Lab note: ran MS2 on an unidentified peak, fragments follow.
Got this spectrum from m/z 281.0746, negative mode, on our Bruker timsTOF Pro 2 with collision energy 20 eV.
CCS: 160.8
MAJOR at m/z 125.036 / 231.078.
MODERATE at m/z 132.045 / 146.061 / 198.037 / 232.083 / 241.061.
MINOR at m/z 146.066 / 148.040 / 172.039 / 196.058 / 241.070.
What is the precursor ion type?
[M-H]-
What's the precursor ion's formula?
C13H11F2N2O3-
Going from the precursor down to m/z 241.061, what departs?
F2H2
Predicted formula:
C13H12F2N2O3
Candidate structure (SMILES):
Cc1cc(C(=O)NCc2ccccc2OC(F)F)on1
